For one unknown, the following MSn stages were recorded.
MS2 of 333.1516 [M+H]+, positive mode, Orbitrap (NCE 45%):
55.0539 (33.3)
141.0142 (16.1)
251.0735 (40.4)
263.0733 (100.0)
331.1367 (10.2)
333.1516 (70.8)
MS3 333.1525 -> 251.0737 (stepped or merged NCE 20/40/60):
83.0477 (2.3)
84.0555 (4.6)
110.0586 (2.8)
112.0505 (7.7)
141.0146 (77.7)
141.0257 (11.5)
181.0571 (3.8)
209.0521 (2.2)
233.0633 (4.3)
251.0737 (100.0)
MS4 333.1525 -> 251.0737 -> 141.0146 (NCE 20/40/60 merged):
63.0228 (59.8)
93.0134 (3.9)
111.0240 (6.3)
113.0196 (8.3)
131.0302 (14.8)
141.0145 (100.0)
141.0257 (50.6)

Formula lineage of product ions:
C17H19F2N4O+ -(C6H10)-> C11H9F2N4O+ -(C4H6N4)-> C7H3F2O+
- Molecular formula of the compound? C17H18F2N4O
- Enter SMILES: O=C(Nc1cnc(N2CCCCCC2)nc1)c1cc(F)ccc1F
- Name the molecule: N-[2-(AZEPAN-1-YL)PYRIMIDIN-5-YL]-2,5-DIFLUOROBENZAMIDE
